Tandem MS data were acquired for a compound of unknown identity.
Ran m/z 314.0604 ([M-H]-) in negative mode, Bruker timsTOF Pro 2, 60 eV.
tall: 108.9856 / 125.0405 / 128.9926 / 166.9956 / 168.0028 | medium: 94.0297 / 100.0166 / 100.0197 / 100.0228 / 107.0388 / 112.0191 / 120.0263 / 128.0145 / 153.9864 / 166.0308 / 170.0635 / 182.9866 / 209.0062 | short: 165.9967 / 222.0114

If [M-H]- is correct, the neutral compound is 314.0604 + 1.0073 = 315.0677 Da.
Accurate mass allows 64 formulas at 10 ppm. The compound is C14H15ClFNO4 (+1.0 ppm, 7 rings plus double bonds).
Main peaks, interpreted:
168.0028 C8H4ClFN-, loss of C6H10O4
166.9956 C8H3ClFN-, loss of C6H11O4
128.9926 C6H3ClF-, loss of C8H11NO4
120.0263 C7H3FN-, loss of C7H11ClO4
108.9856 C6H2Cl-, loss of C8H12FNO4
Structure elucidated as COC(=O)C(NC(=O)C1CCOC1)c1ccc(Cl)c(F)c1; its formula is C14H15ClFNO4.
